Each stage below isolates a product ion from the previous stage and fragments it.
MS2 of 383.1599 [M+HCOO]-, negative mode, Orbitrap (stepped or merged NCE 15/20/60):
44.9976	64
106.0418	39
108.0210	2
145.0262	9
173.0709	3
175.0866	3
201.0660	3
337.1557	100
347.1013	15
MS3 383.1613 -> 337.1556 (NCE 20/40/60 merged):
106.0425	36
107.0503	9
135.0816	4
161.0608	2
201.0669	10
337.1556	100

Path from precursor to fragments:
C21H23N2O5- -(CH2O2)-> C20H21N2O3-
1. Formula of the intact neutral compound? C20H22N2O3
2. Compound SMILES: CCOc1ccc(CC(=O)Nc2cccc(N3CCCC3=O)c2)cc1
